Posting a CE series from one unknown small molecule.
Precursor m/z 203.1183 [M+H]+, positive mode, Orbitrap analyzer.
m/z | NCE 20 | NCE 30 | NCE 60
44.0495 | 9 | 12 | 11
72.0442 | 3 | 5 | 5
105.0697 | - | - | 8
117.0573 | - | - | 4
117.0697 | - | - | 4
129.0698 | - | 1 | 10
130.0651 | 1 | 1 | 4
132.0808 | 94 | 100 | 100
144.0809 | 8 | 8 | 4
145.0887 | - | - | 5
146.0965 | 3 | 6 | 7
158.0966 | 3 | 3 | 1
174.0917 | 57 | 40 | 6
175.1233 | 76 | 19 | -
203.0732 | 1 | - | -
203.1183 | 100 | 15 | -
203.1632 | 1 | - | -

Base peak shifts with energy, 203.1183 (C12H15N2O+) first, then 132.0808 (C9H10N+) at the top of the ramp.
Formula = C12H14N2O
Smiles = O=C1CNCC2c3ccccc3CCN12
Name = L-Praziquanamine
